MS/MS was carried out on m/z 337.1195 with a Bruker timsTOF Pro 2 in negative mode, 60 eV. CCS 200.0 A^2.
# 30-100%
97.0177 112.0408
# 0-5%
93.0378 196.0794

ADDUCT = [M-H]-
NEUTRAL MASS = 338.1267
FORMULA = C19H18N2O4
PRECURSOR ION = C19H17N2O4-
FRAGMENTS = 112.0408 C5H6NO2-, 97.0177 C4H3NO2-
GROUPS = amide, phenol, methoxy, benzene ring
SMILES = O(C)Cc1cc(C(=O)NCc2ccc(-c3ccc(O)cc3)cc2)no1
